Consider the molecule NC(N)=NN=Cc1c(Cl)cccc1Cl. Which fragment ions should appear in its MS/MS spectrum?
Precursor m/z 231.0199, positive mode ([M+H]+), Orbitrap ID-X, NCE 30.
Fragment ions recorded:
m/e:
231.0200, 213.9934, 188.9982, 186.9827, 172.9795, 171.9717, 164.0012, 85.0508, 60.0556, 59.0478, 58.0400, 43.0291
Rel. Int.:
0.44, 1.00, 0.12, 0.03, 0.08, 0.92, 0.02, 0.19, 0.07, 0.07, 0.12, 0.16
assignment:
C8H9Cl2N4+, C8H6Cl2N3+, -, -, C7H5Cl2N+, C7H4Cl2N+, -, C2H5N4+, CH6N3+, CH5N3+, CH4N3+, CH3N2+
